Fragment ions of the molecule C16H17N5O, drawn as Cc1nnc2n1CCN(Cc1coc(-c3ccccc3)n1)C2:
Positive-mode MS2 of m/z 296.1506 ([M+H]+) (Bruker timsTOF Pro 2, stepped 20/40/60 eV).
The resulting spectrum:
103.055 (100), 296.151 (77, C16H18N5O+), 138.090 (44), 137.083 (28, C6H9N4+), 130.066 (16, C9H8N+), 158.060 (14, C10H8NO+), 77.039 (14, C6H5+), 123.067 (8, C5H7N4+), 110.071 (7, C5H8N3+), 160.076 (7, C10H10NO+), 111.077 (4), 83.048 (3), 110.059 (2)
